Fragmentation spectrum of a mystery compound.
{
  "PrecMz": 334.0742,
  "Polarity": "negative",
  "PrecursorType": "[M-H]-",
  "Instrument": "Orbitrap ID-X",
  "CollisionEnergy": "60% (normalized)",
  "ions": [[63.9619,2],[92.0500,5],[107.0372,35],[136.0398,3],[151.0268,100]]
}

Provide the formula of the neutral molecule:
C16H17NO5S
Best-matching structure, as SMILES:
COc1ccc(C(=O)O)cc1NS(=O)(=O)CCc1ccccc1
